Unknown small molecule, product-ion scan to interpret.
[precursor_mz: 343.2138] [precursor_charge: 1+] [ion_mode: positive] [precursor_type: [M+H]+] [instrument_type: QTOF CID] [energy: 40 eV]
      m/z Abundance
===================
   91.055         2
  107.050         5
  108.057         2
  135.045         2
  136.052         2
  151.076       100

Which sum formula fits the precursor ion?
C19H27N4O2+
Assign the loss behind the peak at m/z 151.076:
C10H16N4
Diagnostic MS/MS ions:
107.050 = hydroxybenzyl
Provide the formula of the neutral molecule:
C19H26N4O2
How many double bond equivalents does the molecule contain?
9
Proposed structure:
N(C)(C)c1ccc(C2CCCN2Cc2ccc(OC)c(OC)c2)nn1
